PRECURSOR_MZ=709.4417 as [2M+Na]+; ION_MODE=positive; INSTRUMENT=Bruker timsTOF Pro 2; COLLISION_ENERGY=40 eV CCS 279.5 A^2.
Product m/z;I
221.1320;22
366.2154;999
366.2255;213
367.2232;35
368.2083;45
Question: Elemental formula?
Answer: C20H29N3O2
Question: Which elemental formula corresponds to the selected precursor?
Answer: C40H58N6NaO4+
Question: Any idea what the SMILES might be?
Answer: CN(Cc1ccccc1N1CCCC1)C(=O)CNC(=O)C1CCCC1
